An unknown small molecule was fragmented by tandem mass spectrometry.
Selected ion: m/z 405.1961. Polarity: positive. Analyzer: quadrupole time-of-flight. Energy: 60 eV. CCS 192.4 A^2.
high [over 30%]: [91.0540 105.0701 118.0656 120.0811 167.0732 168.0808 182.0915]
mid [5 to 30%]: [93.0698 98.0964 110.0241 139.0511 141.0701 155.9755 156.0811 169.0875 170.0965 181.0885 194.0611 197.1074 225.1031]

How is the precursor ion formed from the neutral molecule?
[M+H]+
Best-matching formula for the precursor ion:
C20H29N4O3S+
Calculated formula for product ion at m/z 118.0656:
C8H8N+
From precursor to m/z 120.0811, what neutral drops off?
C12H19N3O3S
Which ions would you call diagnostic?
91.0540 = benzyl/tropylium
Best-fit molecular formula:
C20H28N4O3S
Compound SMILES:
CC1CCN(Cc2cccc(CNS(=O)(=O)c3cc(C(N)=O)n(C)c3)c2)CC1
